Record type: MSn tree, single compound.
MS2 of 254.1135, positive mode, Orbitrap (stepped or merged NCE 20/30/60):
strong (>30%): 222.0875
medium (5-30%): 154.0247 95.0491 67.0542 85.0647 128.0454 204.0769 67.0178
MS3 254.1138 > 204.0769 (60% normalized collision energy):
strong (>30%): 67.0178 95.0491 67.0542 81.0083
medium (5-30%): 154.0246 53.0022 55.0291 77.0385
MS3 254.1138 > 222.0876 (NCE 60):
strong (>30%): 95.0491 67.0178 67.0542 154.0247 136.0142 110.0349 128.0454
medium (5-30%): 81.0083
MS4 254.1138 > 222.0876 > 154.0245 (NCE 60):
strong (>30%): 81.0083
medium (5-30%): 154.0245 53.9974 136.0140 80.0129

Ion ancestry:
C11H16N3O4+ -(CH6O2)-> C10H10N3O2+
C11H16N3O4+ -(CH4O)-> C10H12N3O3+ -(C5H8)-> C5H4N3O3+
1. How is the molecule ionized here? [M+H]+
2. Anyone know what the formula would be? C11H15N3O4
3. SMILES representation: COC1(CC(=O)Nc2cc(C(=O)O)[nH]n2)CCC1
